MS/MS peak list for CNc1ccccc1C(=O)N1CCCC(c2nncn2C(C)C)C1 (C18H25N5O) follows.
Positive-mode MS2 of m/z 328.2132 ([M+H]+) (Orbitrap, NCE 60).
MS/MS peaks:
79.0542 (11, C6H7+), 91.0543 (23, C7H7+), 95.0492 (4, C6H7O+), 106.0652 (33, C7H8N+), 109.0648 (4), 116.0496 (27, C8H6N+), 124.0870 (46, C6H10N3+), 134.0601 (100, C8H8NO+), 151.0981 (3, C7H11N4+), 153.1136 (33, C7H13N4+), 166.1341 (7, C9H16N3+), 195.1606 (13, C10H19N4+)
